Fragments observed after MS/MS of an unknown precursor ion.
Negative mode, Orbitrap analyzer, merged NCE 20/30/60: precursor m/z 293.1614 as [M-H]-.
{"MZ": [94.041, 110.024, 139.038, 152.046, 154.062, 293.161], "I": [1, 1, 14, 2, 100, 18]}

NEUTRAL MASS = 294.1692
FORMULA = C14H22N4O3
SMILES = C(NC(=O)Nc1cc(C(=O)OC)nn1C)C1(C(C)C)CC1
